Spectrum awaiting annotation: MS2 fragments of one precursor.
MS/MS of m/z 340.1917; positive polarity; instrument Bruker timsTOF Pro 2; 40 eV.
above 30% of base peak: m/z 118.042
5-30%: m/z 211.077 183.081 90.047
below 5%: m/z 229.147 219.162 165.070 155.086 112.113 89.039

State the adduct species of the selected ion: [M+H]+
State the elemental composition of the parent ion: C21H26NO3+
State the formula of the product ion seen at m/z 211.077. C14H11O2+
Give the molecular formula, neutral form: C21H25NO3
Detected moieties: amide; alcohol; benzene ring
Q: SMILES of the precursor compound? O=C(c1ccc(COc2ccccc2)cc1)N1CCCCC(CO)C1
